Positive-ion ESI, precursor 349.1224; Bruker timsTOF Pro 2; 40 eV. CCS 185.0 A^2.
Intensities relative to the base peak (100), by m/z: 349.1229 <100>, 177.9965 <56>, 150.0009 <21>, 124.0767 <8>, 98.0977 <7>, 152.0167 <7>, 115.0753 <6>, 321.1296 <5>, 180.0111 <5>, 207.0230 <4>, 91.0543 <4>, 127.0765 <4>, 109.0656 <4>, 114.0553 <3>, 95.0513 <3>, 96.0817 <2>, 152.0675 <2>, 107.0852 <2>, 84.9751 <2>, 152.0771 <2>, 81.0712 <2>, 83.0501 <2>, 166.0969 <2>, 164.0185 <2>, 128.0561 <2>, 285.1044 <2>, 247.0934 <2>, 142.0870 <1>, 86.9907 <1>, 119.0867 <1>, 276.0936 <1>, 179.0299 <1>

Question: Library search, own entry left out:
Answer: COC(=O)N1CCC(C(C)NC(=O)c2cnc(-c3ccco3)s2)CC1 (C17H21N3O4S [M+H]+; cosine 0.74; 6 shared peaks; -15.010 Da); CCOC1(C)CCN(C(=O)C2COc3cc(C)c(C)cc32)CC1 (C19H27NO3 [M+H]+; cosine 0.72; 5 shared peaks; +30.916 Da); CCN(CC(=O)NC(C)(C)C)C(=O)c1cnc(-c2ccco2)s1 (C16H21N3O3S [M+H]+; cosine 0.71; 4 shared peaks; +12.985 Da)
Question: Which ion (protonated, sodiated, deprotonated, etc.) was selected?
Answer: [M+H]+
Question: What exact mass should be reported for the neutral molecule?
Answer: 348.1144
Question: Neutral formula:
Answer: C17H20N2O4S
Question: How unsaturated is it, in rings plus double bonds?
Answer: 9
Question: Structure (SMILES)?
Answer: O=C(c1cnc(-c2ccco2)s1)N1CCC2(CC1)CC(O)CCO2
Question: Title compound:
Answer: 9-[2-(furan-2-yl)-1,3-thiazole-5-carbonyl]-1-oxa-9-azaspiro[5.5]undecan-4-ol
